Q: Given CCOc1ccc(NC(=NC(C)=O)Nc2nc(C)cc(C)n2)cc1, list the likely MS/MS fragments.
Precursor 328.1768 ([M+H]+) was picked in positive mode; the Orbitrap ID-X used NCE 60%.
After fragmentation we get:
82.065   3%, 107.060   5%, 108.044   3%, 108.068   9%, 124.087   100%, 125.071   15%, 135.055   3%, 149.082   47%, 163.086   10%, 212.106   7%, 213.114   4%, 240.101   28%, 241.108   46%, 269.140   39%
